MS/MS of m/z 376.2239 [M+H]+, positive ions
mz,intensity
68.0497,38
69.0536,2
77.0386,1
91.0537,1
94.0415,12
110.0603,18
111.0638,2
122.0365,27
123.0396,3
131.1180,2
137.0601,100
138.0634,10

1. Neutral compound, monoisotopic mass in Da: 375.2158
2. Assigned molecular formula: C20H29N3O4
3. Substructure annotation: alcohol, methoxy, tertiary amine, benzene ring, piperazine
4. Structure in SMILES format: COc1cc(CN2CCN(CCO)CC2)ccc1OCc1c(C)noc1C
5. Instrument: Bruker timsTOF Pro 2
6. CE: 60 eV
7. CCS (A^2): 178.9
